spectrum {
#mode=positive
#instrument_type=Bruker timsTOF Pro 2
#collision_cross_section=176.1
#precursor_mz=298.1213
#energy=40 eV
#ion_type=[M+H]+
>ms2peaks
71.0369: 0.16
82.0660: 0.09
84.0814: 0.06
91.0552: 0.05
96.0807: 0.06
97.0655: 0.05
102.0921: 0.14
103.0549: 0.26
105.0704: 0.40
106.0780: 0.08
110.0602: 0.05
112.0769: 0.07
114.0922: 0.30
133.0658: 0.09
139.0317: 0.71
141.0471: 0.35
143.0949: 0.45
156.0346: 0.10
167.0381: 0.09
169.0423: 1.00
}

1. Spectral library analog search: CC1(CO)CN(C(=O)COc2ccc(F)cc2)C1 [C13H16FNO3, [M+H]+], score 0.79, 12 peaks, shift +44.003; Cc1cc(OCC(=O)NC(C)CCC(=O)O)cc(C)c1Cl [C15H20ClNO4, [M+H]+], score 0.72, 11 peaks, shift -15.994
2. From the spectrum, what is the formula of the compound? C15H20ClNO3
3. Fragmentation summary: 169.0423 C9H10ClO+, 143.0949 C7H13NO2+, 141.0471 C8H10Cl+, 139.0317 C8H8Cl+, 114.0922 C6H12NO+, 105.0704 C8H9+, 103.0549 C8H7+, 71.0369 C3H5NO+
4. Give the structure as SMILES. Cc1cc(OCC(=O)N2CC(C)(CO)C2)cc(C)c1Cl
